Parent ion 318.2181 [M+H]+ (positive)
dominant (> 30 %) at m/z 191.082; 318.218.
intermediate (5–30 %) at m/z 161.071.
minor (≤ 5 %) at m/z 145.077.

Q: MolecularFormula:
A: C18H27N3O2
Q: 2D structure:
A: CC1CCC(N(C)C(=O)c2cccnc2N2CCOCC2)CC1
Q: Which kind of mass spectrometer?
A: Bruker timsTOF Pro 2
Q: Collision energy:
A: 20 eV
Q: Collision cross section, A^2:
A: 178.5
